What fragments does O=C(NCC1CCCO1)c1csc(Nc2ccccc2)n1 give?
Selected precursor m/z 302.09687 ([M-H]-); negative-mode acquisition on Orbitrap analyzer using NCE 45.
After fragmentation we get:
STRONG [above 30% of base peak]: [40.01873 / 117.04514 / 141.04503 / 175.03262]
MEDIUM [5-30%]: [302.09580]
WEAK [below 5%]: [63.96178]
